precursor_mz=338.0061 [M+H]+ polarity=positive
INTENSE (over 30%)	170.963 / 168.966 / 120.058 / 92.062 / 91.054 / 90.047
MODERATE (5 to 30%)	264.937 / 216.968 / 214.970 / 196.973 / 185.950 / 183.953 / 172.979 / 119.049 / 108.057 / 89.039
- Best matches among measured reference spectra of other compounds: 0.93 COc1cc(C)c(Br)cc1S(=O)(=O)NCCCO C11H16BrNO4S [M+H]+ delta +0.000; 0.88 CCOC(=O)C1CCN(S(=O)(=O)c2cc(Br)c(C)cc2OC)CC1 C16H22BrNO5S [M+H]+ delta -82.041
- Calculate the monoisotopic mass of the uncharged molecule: 336.9983
- So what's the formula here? C11H16BrNO4S
- Canonical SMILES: COc1cc(C)c(Br)cc1S(=O)(=O)NCC(C)O
- Chemical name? 5-bromo-N-(2-hydroxypropyl)-2-methoxy-4-methylbenzene-1-sulfonamide
- Instrument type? Bruker timsTOF Pro 2
- Energy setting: 40 eV
- CCS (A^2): 164.6
